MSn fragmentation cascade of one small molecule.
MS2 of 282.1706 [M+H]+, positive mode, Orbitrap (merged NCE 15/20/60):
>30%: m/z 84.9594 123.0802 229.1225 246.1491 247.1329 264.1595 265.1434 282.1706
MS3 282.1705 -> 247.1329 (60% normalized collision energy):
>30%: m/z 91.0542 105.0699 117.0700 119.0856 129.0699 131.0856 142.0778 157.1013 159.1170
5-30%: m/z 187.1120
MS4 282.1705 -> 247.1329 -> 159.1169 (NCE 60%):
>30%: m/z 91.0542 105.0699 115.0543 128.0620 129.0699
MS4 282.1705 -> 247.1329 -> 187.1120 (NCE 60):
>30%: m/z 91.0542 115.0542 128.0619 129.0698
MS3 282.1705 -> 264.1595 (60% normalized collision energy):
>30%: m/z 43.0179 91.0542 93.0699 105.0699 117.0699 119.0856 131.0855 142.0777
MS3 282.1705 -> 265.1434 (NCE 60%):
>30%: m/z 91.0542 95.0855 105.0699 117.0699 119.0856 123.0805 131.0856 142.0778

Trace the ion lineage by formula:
C15H24NO4+ -(H5NO)-> C15H19O3+ -(C3H4O3)-> C12H15+
C15H24NO4+ -(H5NO)-> C15H19O3+ -(C2H4O2)-> C13H15O+
C15H24NO4+ -(H2O)-> C15H22NO3+
C15H24NO4+ -(H3N)-> C15H21O4+
- State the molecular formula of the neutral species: C15H23NO4
- What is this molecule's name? Secocycloheximide A
- Write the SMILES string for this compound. C1(=O)C(=CCC(CC(N)=O)CC(=O)O)CC(C)CC1C
